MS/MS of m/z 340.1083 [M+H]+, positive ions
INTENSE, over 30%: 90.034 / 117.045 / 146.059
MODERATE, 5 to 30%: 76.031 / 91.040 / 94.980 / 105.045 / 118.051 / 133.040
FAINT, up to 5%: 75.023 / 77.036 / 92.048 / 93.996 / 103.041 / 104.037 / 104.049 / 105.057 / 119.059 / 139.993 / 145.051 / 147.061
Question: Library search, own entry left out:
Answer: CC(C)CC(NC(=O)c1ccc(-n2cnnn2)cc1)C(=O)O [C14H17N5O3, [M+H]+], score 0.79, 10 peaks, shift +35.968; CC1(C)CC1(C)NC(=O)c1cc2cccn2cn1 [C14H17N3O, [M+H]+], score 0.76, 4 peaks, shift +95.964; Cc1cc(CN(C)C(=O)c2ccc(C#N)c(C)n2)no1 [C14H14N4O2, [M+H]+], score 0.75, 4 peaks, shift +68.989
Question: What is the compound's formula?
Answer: C13H17N5O4S
Question: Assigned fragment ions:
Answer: 145.051 C7H5N4+, 76.031 C6H4+
Question: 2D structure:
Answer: c1(S(=O)(=O)N(CCC)CC(=O)OC)ccc(-n2cnnn2)cc1
Question: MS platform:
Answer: Bruker timsTOF Pro 2
Question: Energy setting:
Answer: 60 eV
Question: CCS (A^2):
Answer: 187.1
